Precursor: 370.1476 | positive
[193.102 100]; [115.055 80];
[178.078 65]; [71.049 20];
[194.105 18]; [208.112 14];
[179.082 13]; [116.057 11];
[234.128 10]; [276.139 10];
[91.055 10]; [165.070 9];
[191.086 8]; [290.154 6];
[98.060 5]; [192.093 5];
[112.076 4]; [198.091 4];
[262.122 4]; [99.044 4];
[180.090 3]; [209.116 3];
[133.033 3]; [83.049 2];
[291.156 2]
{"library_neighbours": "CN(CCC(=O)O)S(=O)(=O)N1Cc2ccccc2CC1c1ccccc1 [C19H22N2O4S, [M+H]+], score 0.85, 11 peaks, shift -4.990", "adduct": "[M+H]+", "candidate_formulas": "C21H23NO3S (+1.2 ppm), C21H21ClFN3 (-1.3 ppm), C10H23ClF3N5O4 (+3.4 ppm), C15H25F2NO5S (-4.9 ppm), C13H19F4N5O3 (-5.6 ppm); 80 CHNOPSFCl formulas within 10 ppm", "formula": "C21H23NO3S", "fragments": "234.128 C17H16N+; 208.112 C15H14N+; 193.102 C15H13+; 178.078 C14H10+; 115.055 C9H7+", "groups": "amide, sulfone, benzene ring", "name": "2-(1-methanesulfonylcyclobutanecarbonyl)-4-phenyl-1,2,3,4-tetrahydroisoquinoline", "smiles": "CS(=O)(=O)C1(C(=O)N2Cc3ccccc3C(c3ccccc3)C2)CCC1", "instrument": "Bruker timsTOF Pro 2", "collision_energy": "40 eV", "ccs": "180.7"}
